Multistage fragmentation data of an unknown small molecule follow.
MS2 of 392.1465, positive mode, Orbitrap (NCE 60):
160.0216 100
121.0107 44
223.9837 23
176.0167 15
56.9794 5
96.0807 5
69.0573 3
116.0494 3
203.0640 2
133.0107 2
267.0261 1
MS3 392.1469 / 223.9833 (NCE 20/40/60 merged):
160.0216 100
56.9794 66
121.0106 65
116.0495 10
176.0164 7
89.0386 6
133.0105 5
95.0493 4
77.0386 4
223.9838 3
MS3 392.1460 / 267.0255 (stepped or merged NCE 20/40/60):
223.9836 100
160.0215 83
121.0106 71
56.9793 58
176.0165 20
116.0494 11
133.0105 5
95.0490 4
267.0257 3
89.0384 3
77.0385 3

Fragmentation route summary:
C19H26N3O2S2+, minus C10H20N2 gives C9H6NO2S2+
C19H26N3O2S2+, minus C8H15N gives C11H11N2O2S2+
- What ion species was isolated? [M+H]+
- Which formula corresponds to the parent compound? C19H25N3O2S2
- Output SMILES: O=S(=O)(c1cnc(-c2ccccc2)s1)N1CCCC(N2CCCC2)CC1
